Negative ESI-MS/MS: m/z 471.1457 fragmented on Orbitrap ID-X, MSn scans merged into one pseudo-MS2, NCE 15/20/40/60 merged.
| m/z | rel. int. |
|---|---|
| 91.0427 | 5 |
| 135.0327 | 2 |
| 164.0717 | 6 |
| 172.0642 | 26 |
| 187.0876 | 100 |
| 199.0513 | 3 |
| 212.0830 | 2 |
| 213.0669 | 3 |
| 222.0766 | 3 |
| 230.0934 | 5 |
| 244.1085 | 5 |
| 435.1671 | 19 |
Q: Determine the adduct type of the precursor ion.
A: [M+Cl]-
Q: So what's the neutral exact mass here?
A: 436.1747
Q: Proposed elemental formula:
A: C23H24N4O5
Q: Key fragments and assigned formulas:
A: 435.1671 C23H23N4O5-, 244.1085 C13H14N3O2-, 230.0934 C12H12N3O2-, 187.0876 C11H11N2O-, 164.0717 C9H10NO2-, 91.0427 C6H5N-
Q: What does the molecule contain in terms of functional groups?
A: ester; amide; benzene ring
Q: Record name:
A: ETHYL 3-(2-{3-[2-(METHYLCARBAMOYL)ETHYL]-2-OXO-1,2-DIHYDROQUINOXALIN-1-YL}ACETAMIDO)BENZOATE
Q: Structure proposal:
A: CCOC(=O)c1cccc(NC(=O)Cn2c(=O)c(CCC(=O)NC)nc3ccccc32)c1
